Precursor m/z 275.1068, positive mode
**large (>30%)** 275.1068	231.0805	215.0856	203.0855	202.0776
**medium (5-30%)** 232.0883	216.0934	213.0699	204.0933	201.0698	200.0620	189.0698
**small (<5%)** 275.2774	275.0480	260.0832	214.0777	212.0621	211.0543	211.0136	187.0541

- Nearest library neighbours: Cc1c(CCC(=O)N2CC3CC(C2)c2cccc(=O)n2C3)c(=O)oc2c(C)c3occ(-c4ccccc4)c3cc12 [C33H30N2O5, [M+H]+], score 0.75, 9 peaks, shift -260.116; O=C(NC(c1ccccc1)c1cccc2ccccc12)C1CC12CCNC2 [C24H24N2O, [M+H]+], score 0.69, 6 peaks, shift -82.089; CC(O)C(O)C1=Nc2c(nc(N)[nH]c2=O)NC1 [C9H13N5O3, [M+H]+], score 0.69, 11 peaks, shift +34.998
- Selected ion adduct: [M+H]+
- Monoisotopic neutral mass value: 274.0994
- Candidate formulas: C11H16ClFN4O (-0.5 ppm), C19H14O2 (+0.5 ppm), C9H12F2N6O2 (+2.0 ppm), C10H20ClFO5 (+4.4 ppm), C8H17ClF2N4O2 (-4.7 ppm); 18 CHNOPSFCl formulas within 5 ppm
- Proposed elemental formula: C19H14O2
- Ion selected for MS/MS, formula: C19H15O2+
- Report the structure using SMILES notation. C=C=CC(=O)c1ccccc1C#Cc1ccc(OC)cc1
- Which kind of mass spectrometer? Orbitrap ID-X, MSn scans merged into one pseudo-MS2
- Collision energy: merged NCE 20/40/60
